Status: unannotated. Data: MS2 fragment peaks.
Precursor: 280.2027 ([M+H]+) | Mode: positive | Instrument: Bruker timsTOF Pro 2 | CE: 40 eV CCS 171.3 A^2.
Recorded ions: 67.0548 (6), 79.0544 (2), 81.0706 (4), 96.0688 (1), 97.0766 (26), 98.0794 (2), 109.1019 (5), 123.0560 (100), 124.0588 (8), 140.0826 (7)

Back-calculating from [M+H]+, 280.2027 - 1.0073 yields a neutral mass of 279.1954 Da.
8 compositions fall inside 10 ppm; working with C15H25N3O2 (+2.7 ppm; RDBE 5).
Key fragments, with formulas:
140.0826 C6H10N3O+, loss of C9H16O
123.0560 C6H7N2O+, loss of C9H19NO
109.1019 C8H13+, loss of C7H13N3O2
97.0766 C5H9N2+, loss of C10H17NO2
81.0706 C6H9+, loss of C9H17N3O2
67.0548 C5H7+, loss of C10H19N3O2
Likely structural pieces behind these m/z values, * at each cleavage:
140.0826 *NC(=O)c1cc(C)nn1C
123.0560 *C(=O)c1cc(C)nn1C
109.1019 *CCC1(C*)CCCC1
97.0766 *c1cc(C)nn1C
Hence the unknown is COCCC1(CNC(=O)c2cc(C)nn2C)CCCC1, corresponding to C15H25N3O2.
